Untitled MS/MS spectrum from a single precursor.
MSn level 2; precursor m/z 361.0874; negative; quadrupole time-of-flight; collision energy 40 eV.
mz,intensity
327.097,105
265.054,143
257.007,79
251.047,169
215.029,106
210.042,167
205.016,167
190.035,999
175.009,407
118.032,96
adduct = [M-H]-
formula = C17H18N2O5S
smiles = COc1ccccc1-c1nc(C(=O)N2CCOC(CC(=O)O)C2)cs1
